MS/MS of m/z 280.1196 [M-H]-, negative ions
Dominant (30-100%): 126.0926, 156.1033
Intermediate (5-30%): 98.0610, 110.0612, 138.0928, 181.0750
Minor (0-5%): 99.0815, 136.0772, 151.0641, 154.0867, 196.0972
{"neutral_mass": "281.1263", "formula": "C14H19NO5", "fragments": "156.1033 C8H14NO2-; 126.0926 C7H12NO-; 110.0612 C6H8NO-", "rdbe": "6", "name": "rac-5-({1-[(2R,3S)-2-ethyloxolan-3-yl]-N-methylformamido}methyl)furan-2-carboxylic acid", "smiles": "CCC1OCCC1C(=O)N(C)Cc1ccc(C(=O)O)o1", "instrument": "Bruker timsTOF Pro 2", "collision_energy": "40 eV", "ccs": "172.2"}
